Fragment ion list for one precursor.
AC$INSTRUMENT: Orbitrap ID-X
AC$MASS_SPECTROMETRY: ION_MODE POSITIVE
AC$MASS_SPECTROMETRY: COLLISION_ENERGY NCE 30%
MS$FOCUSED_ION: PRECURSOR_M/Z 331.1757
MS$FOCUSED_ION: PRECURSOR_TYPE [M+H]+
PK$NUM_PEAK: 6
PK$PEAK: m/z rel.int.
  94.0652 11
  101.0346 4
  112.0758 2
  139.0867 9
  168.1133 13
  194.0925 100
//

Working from [M+H]+: M = 331.1757 - 1.0073 = 330.1684 Da.
There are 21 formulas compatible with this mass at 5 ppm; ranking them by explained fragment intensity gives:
C11H23N8O2P +0.8 ppm, 100%
C17H22N4O3 -2.3 ppm, 100%
C10H19FN10O2 +2.3 ppm, 100%
C12H23ClN8O +0.3 ppm, 97%
Fragment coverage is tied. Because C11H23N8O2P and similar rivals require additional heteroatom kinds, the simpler C17H22N4O3 is chosen (-2.3 ppm; RDBE 9).
Major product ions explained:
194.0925 C9H12N3O2+, loss of C8H11NO
168.1133 C8H14N3O+, loss of C9H9NO2
139.0867 C7H11N2O+, loss of C10H12N2O2
94.0652 C6H8N+, loss of C11H15N3O3
Substructures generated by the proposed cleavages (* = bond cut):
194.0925 *C(=O)N1CCCC(c2nnc(C)o2)C1
168.1133 *N1CCCC(c2nnc(C)o2)C1
94.0652 *Nc1ccc(*)cc1
Spectrum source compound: c1(OCC)ccc(NC(=O)N2CCCC(c3nnc(C)o3)C2)cc1, C17H22N4O3.
